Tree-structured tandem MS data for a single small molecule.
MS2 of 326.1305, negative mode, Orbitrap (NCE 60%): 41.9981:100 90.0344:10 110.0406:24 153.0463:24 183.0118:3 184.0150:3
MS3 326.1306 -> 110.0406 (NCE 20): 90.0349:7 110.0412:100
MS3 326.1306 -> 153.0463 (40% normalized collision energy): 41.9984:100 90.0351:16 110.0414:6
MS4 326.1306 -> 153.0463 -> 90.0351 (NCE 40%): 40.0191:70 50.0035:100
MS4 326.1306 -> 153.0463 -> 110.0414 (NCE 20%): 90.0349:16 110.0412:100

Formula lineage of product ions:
C18H17FN3O2- -(C12H12N2O2)-> C6H5FN-
What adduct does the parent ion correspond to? [M-H]-. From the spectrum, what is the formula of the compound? C18H18FN3O2. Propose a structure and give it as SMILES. NC(=O)c1cc(NC(=O)NC2(Cc3ccccc3)CC2)ccc1F.
